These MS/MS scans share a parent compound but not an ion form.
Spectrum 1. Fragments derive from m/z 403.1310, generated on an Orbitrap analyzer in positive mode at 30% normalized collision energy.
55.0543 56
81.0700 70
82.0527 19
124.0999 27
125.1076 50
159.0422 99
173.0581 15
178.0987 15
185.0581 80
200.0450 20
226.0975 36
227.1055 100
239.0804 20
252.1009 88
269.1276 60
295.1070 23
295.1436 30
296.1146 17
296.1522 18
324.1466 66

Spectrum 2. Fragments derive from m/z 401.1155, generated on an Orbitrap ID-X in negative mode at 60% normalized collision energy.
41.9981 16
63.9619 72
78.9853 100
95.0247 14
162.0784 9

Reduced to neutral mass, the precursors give 402.1237 from 403.1310 as [M+H]+, 402.1228 from 401.1155 as [M-H]-.
Question: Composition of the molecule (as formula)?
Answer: C18H21F3N2O3S
Question: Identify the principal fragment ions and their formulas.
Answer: from the [M-H]- precursor, 95.0247 C4H3N2O-; 78.9853 CH3O2S-; 63.9619 O2S-
Question: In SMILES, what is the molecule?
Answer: CC(c1nc(C2(c3cccc(C(F)(F)F)c3)CCCCC2)no1)S(C)(=O)=O
Question: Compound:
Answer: 5-(1-methanesulfonylethyl)-3-{1-[3-(trifluoromethyl)phenyl]cyclohexyl}-1,2,4-oxadiazole
